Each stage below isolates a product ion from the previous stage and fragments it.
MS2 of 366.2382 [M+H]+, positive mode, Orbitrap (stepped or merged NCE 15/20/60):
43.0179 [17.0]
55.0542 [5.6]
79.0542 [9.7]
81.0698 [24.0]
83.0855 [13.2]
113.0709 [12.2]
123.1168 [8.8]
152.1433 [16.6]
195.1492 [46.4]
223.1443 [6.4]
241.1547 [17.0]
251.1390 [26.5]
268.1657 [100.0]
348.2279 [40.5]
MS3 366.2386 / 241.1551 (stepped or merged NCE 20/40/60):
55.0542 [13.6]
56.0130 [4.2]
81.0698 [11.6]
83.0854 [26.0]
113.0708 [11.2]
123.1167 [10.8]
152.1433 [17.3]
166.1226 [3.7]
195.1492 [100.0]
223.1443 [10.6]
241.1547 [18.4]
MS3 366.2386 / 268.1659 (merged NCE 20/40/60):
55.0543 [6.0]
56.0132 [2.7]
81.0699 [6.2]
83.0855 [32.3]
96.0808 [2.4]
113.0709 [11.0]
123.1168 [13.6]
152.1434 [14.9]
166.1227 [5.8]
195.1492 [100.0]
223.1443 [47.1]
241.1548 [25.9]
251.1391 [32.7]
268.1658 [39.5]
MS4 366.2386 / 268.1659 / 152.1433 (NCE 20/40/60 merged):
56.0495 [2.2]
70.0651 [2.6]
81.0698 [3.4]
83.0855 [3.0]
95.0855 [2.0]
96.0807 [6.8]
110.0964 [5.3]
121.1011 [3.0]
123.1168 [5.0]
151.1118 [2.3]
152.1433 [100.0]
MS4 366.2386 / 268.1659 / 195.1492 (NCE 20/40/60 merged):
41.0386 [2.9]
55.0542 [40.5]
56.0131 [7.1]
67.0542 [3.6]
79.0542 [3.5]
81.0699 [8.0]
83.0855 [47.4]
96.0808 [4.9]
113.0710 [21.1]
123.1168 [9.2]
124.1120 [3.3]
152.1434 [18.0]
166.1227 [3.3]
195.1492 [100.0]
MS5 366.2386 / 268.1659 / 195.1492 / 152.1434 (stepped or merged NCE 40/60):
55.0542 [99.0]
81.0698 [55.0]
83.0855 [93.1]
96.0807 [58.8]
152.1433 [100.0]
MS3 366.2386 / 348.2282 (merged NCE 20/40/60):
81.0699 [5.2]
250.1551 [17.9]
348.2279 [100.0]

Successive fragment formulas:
C19H32N3O4+, minus C7H11NO gives C12H21N2O3+
C19H32N3O4+, minus C6H10O gives C13H22N3O3+, minus C3H4N2O3 gives C10H18N+
C19H32N3O4+, minus C6H10O gives C13H22N3O3+, minus C2H3NO2 gives C11H19N2O+, minus CHNO gives C10H18N+
C19H32N3O4+, minus H2O gives C19H30N3O3+
What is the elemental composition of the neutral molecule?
C19H31N3O4
What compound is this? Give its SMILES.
CC1CC(C)(C)CC2(C1)NC(=O)N(CC(=O)NC(C)(CO)C1CC1)C2=O
